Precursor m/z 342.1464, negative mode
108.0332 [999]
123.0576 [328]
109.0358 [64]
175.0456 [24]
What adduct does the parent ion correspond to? [M+HCOO]-. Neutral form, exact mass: 297.1477. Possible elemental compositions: C17H19N3O2 (+1.6 ppm), C15H24NO3P (-4.0 ppm), C12H20ClN7 (+4.5 ppm), C10H24FN5S2 (+8.3 ppm), C14H23N3O2S (-9.8 ppm); 23 CHNOPSFCl formulas within 10 ppm. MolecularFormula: C17H19N3O2. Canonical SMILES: c1(C(NC(=O)Nc2cccnc2OC)C2CC2)ccccc1. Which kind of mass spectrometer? Bruker timsTOF Pro 2. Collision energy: 40 eV. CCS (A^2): 185.7.
